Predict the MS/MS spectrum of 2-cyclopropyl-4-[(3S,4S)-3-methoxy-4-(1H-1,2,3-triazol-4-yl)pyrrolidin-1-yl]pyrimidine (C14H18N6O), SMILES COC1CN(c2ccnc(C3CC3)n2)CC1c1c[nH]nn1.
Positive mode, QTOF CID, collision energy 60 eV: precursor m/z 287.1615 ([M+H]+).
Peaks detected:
peak(80.049, 302)  peak(92.050, 441)  peak(119.061, 1000)  peak(134.071, 235)  peak(136.087, 186)  peak(148.088, 381)  peak(160.087, 536).
CCS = 169.2
